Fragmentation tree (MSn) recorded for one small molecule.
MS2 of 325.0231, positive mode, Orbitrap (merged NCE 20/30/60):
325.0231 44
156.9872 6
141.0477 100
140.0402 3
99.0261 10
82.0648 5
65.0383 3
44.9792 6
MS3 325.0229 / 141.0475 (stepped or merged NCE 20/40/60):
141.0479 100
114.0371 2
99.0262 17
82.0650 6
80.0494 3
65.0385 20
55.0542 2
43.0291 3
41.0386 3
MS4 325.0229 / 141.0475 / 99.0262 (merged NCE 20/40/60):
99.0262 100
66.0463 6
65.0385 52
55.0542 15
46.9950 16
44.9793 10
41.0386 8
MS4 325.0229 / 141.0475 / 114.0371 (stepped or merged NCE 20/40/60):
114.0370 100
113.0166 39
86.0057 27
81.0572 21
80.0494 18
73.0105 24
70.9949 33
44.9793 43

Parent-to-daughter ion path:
C14H14ClN2OS2+, minus C8H5ClOS gives C6H9N2S+, minus CH2N2 gives C5H7S+
C14H14ClN2OS2+, minus C8H5ClOS gives C6H9N2S+, minus CHN gives C5H8NS+
adduct	[M+H]+
formula	C14H13ClN2OS2
smiles	O=C(CSc1ccc(Cl)cc1)Nc1nc2c(s1)CCC2
